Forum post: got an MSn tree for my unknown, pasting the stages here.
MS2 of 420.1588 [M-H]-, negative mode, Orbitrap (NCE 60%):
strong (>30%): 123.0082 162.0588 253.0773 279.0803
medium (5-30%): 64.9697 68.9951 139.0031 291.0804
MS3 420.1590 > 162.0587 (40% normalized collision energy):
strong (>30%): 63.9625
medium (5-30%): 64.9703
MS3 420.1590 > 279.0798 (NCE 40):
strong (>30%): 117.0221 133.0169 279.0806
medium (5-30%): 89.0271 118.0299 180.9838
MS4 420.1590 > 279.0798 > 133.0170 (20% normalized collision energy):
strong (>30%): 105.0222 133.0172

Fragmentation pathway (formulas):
C20H26N3O5S- -(C14H14N2O3)-> C6H12NO2S-
C20H26N3O5S- -(C7H11NO2)-> C13H15N2O3S-
{"formula": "C20H27N3O5S", "name": "N-(3-ETHYL-4-{4-METHOXY-3-[(4-METHYLPIPERIDIN-1-YL)SULFONYL]PHENYL}-1,2-OXAZOL-5-YL)ACETAMIDE", "smiles": "CCc1noc(NC(C)=O)c1-c1ccc(OC)c(S(=O)(=O)N2CCC(C)CC2)c1"}
